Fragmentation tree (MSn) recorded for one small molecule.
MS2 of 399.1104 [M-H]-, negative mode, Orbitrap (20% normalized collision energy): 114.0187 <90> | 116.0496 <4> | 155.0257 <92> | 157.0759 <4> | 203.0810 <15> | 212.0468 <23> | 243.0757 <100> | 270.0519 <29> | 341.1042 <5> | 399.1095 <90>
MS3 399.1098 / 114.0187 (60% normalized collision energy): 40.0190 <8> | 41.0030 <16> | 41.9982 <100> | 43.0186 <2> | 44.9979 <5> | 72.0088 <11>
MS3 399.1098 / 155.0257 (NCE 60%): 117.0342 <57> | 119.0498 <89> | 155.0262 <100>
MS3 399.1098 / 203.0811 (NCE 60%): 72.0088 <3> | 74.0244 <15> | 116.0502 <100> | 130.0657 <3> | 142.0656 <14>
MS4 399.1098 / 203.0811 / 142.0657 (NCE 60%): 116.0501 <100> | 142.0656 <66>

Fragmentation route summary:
C21H20ClN2O4-, minus C17H16ClNO gives C4H4NO3-
C21H20ClN2O4-, minus C10H9ClO2 gives C11H11N2O2-, minus CH3NO2 gives C10H8N-
1. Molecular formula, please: C21H21ClN2O4
2. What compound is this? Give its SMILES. Cc1cc(OCC(=O)NC(Cc2c[nH]c3ccccc23)C(=O)O)cc(C)c1Cl
